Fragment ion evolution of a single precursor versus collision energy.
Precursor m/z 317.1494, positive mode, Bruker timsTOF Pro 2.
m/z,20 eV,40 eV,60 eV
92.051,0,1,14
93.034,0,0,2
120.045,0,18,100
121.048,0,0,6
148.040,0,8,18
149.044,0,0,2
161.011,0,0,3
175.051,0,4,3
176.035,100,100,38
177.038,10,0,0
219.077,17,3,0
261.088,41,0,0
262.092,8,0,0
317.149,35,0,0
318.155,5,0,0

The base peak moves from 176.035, C9H6NO3+, at the lowest energy to 120.045, C7H6NO+, at the highest.
adduct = [M+H]+
formula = C17H20N2O4
smiles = Cn1c(=O)oc2c(C(=O)N3CCOCC3CC3CC3)cccc21
